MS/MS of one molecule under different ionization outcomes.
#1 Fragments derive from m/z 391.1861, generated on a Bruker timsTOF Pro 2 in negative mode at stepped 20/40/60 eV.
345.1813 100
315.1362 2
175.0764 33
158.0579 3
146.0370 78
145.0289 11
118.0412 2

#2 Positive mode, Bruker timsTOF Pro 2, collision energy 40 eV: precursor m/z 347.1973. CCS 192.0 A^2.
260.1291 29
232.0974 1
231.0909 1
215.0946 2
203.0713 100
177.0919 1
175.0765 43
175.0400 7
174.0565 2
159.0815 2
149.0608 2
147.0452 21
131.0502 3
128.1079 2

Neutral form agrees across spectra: 346.1879 from 391.1861 as [M+HCOO]-; 346.1900 from 347.1973 as [M+H]+.
FORMULA	C19H26N2O4
FRAGMENTS	from the [M+H]+ precursor, 260.1291 C15H18NO3+; 203.0713 C12H11O3+; 175.0765 C11H11O2+; 175.0400 C10H7O3+; 147.0452 C9H7O2+
SMILES	CCOc1ccc2c(c1)C=C(C(=O)NCC(C)N1CCOCC1)CO2
